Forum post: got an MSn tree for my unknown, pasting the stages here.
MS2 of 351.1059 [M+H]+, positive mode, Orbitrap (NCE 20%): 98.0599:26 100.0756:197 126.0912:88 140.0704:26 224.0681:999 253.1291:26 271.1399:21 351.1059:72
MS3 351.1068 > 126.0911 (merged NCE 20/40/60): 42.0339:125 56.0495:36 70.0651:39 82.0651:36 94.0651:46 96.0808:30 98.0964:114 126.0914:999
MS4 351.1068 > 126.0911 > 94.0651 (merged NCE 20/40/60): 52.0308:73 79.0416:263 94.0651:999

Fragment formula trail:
C11H20N4O7P+ -(C4H8N3O6P)-> C7H12NO+ -(CH4O)-> C6H8N+
Formula: C11H19N4O7P. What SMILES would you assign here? Cc1ncc([N+](=O)[O-])n1CC(CN1CCOCC1)OP(=O)(O)O. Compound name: Dextrorotation nimorazole phosphate ester.
